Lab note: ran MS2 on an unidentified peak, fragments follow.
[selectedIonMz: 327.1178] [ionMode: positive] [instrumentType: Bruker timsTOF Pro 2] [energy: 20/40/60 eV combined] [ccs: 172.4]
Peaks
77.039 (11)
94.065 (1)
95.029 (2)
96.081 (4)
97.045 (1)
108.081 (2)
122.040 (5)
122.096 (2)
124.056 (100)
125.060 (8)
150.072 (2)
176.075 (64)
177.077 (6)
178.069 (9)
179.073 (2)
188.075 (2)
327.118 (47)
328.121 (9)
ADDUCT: [M+H]+
NEUTRAL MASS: 326.1100
PRECURSOR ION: C15H20FN2O3S+
FRAGMENTS: 176.075 C7H14NO2S+, 124.056 C7H7FN+, 122.040 C7H5FN+, 96.081 C6H10N+, 77.039 C6H5+
DIAGNOSTIC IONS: 77.039 = phenyl
FORMULA: C15H19FN2O3S
RDBE: 7
GROUPS: lactam, tertiary amine, benzene ring, aryl fluoride
SMILES: O=C1C(N2CCCS(=O)(=O)CC2)CCN1c1ccccc1F
